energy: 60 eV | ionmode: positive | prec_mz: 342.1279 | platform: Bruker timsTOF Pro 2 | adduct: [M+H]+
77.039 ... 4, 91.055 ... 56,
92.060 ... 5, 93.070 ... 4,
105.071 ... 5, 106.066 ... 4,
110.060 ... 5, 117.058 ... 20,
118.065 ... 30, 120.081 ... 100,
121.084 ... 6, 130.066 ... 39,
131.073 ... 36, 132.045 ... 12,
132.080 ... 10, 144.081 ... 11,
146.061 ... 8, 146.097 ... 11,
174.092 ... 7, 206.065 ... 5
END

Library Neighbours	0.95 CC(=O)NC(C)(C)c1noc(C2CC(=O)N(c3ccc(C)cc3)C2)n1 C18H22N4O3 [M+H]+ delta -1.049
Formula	C18H19N3O2S
Precursor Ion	C18H20N3O2S+
Smiles	C1(n2ccc(=O)nc2SC2CCN(c3ccc(C)cc3)C2=O)CC1
